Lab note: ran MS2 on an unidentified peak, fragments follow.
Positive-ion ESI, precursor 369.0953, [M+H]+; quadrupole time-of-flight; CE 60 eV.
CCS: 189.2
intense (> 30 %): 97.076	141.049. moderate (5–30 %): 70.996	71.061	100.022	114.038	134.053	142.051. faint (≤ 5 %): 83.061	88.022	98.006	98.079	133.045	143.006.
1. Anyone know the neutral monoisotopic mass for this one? 368.0874
2. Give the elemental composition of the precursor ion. C16H19ClFN4OS+
3. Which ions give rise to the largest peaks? 141.049 C6H9N2S+, 134.053 C9H7F+, 100.022 C4H6NS+, 97.076 C5H9N2+, 71.061 C3H7N2+
4. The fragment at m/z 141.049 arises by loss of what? C10H10ClFN2O
5. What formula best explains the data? C16H18ClFN4OS
6. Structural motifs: aniline nitrogen, urea, benzene ring, thiazole, aryl fluoride, aryl chloride
7. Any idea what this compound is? 3-[(1R,2S)-2-(4-chloro-3-fluorophenyl)cyclopropyl]-1-{[2-(dimethylamino)-1,3-thiazol-4-yl]methyl}urea
8. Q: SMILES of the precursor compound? CN(C)c1nc(CNC(=O)NC2CC2c2ccc(Cl)c(F)c2)cs1
